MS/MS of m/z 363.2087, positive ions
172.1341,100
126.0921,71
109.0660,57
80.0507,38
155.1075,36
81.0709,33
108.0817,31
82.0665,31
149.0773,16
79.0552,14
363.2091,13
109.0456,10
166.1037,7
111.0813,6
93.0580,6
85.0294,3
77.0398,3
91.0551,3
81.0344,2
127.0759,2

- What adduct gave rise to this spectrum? [M+H]+
- Calc. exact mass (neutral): 362.2006
- State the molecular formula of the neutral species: C20H27FN2O3
- Annotated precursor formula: C20H28FN2O3+
- Give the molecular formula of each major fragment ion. 172.1341 C9H18NO2+, 166.1037 C10H13FN+, 155.1075 C9H15O2+, 149.0773 C10H10F+, 126.0921 C7H12NO+, 109.0456 C7H6F+, 82.0665 C5H8N+, 81.0709 C6H9+
- Diagnostic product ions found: 109.0456 = fluorobenzyl
- Sum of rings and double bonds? 8
- Functional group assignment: urea; benzene ring; aryl fluoride
- Connectivity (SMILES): CCOC1CC(NC(=O)NC2CC(c3cccc(F)c3)C2)C12CCCO2
- Instrument: Bruker timsTOF Pro 2
- Energy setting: 20/40/60 eV combined
- Collision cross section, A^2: 195.8
